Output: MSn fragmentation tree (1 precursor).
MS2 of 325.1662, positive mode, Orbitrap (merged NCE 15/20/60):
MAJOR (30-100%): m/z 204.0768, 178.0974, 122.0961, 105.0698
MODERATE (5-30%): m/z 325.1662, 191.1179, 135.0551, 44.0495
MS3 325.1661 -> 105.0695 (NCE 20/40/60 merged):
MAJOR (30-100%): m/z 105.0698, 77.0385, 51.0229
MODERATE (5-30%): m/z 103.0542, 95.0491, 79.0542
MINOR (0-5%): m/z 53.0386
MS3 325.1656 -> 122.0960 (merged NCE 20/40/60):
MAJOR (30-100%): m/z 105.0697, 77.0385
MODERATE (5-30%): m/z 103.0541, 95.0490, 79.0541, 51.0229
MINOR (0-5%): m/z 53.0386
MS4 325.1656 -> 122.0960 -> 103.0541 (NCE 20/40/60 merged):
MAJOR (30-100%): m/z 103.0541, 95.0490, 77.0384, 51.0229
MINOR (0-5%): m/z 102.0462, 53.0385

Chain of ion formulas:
C18H21N4O2+ -(C10H12N4O2)-> C8H9+
C18H21N4O2+ -(C10H9N3O2)-> C8H12N+ -(H5N)-> C8H7+
Fragmented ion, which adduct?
[M+H]+
Candidate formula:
C18H20N4O2
Best-matching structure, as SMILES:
O=C(NCCc1ccccc1)NCCn1cc(-c2ccco2)cn1
